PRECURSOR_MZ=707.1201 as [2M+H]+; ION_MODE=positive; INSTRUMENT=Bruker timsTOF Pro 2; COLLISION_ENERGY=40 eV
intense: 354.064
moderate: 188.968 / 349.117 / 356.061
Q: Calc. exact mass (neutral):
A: 353.0556
Q: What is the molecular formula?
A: C16H16FNO3S2
Q: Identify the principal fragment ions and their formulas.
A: 188.968 C6H5O3S2+
Q: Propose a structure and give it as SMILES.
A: Cc1ccc(F)c2c1CCCN2C(=O)c1csc(S(C)(=O)=O)c1
